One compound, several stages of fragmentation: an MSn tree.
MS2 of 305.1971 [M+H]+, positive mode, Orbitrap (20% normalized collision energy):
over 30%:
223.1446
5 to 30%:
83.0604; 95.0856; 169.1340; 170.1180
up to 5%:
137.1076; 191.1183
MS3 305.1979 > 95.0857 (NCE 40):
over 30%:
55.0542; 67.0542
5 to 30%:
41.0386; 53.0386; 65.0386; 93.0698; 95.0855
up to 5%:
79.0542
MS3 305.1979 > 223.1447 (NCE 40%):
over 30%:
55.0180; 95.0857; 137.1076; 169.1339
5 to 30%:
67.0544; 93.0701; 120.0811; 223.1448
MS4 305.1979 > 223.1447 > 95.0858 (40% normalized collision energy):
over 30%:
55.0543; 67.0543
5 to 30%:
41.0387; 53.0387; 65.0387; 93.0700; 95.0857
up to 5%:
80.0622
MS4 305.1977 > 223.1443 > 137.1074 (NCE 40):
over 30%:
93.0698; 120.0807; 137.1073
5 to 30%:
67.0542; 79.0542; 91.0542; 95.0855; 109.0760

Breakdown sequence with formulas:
C16H25N4O2+ -(C9H14N4O2)-> C7H11+
C16H25N4O2+ -(C4H6N2)-> C12H19N2O2+ -(C5H8N2O2)-> C7H11+
C16H25N4O2+ -(C4H6N2)-> C12H19N2O2+ -(C4H6O2)-> C8H13N2+
Elemental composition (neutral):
C16H24N4O2
Structure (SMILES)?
COCC1(c2noc(CCn3cc(C)cn3)n2)CCCCC1
